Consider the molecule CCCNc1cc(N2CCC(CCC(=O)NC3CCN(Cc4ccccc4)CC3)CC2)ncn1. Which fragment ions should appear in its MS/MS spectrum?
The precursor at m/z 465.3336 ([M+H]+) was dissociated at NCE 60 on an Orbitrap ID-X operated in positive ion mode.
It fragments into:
- (82.065 45)
- (84.081 21)
- (91.054 1000)
- (165.113 48)
- (174.128 248)
- (273.171 44)
- (275.187 155)
- (292.213 41)
- (465.333 61)
